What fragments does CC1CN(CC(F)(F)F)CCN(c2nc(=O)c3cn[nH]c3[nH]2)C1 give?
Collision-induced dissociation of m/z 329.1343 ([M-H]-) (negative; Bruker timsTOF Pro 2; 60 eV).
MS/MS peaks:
strong (>30%): 92.0259 133.0521 174.0422 [C7H4N5O-] 176.0578 [C7H6N5O-]
medium (5-30%): 67.0312 68.9968 [CF3-] 106.0173 106.0284 107.0369 [C4H3N4-] 133.0152 [C5HN4O-] 134.0359 150.0421 [C5H4N5O-]
